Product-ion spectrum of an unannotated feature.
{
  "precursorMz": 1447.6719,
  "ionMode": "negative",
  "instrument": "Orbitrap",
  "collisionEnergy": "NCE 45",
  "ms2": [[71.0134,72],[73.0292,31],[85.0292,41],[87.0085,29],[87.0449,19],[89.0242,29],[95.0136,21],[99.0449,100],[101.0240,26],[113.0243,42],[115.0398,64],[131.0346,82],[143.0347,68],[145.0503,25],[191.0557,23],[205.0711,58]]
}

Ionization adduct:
[M-H]-
Anyone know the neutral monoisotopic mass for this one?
1448.6824
Deduce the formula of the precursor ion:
C69H107O32-
Interpreted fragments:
131.0346 C5H7O4-; 99.0449 C5H7O2-; 71.0134 C3H3O2-
Label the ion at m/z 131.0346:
C5H7O4-
Precursor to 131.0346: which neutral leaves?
C64H100O28
Candidate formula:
C69H108O32
Please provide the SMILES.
CC=C(C)C(=O)OC1C(OC(=O)C(C)=CC)C23C(O)CC4(C)C5(C)CCC6C(C)(C)C(OC7OC(C(=O)O)C(O)C(OC8OC(CO)C(O)C(O)C8OC8OC(C)C(O)C(O)C8OC8OCC(O)C(O)C8O)C7OC7OC(CO)C(O)C(O)C7O)CCC6(C)C5CCC4(OC2O)C3CC1(C)C
Source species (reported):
Maesa japonica
